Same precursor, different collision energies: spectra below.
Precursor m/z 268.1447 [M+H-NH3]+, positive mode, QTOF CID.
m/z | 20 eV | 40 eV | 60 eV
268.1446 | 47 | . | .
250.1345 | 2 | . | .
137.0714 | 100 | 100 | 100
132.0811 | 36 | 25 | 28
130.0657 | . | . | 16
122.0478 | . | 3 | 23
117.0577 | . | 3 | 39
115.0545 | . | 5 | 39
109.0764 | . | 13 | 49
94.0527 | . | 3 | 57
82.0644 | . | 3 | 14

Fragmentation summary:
137.0714 C7H9N2O+; 132.0811 C9H10N+; 130.0657 C9H8N+; 122.0478 C6H6N2O+; 117.0577 C8H7N+; 115.0545 C9H7+; 109.0764 C6H9N2+; 94.0527 C5H6N2+
What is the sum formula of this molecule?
C16H20N4O
Which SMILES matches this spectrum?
CC(C)c1nc(C(=O)NC2Cc3ccccc3C2N)c[nH]1
